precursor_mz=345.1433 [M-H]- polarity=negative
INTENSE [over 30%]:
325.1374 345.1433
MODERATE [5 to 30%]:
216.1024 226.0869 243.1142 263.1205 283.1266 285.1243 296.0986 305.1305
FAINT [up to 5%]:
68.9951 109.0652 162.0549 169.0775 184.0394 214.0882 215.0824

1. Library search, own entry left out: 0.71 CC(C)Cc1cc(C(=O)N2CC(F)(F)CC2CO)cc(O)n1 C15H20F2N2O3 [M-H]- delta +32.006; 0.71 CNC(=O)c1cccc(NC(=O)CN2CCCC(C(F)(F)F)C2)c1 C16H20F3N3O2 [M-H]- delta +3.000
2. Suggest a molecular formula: C16H21F3N2O3
3. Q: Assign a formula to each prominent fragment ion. 325.1374 C16H19F2N2O3-, 305.1305 C16H18FN2O3-, 243.1142 C14H15N2O2-
4. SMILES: CCCc1occc1C(=O)N1CC(NC(C)=O)CCC1C(F)(F)F
5. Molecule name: N-[1-(2-propylfuran-3-carbonyl)-6-(trifluoromethyl)piperidin-3-yl]acetamide
6. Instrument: Bruker timsTOF Pro 2
7. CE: stepped 20/40/60 eV
8. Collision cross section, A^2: 176.3
